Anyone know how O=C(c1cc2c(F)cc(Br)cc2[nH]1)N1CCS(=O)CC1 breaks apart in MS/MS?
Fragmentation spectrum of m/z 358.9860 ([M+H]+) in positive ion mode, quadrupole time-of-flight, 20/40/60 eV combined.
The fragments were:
m/z: 102.0378, 117.9958, 120.0481, 146.0277, 184.9402, 211.9512, 239.9461, 358.9854
RA: 2, 3, 12, 13, 40, 29, 100, 5
Ion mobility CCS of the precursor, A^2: 171.2
